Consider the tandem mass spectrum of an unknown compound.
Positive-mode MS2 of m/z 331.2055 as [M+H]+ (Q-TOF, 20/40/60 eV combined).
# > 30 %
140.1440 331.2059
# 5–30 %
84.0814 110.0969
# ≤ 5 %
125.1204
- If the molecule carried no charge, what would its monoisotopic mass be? 330.1977
- Interpret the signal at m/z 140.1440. C9H18N+
- Neutral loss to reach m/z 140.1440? C7H13NO3S
- What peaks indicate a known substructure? 84.0814 = tetrahydropyridinium (piperidine type)
- Proposed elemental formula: C16H30N2O3S
- Best-matching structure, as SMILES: C1CCCN(C(C(=O)NCC2CCCCS2(=O)=O)C(C)C)C1
- Exam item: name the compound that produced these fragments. N-[(1,1-dioxo-1lambda6-thian-2-yl)methyl]-3-methyl-2-(piperidin-1-yl)butanamide
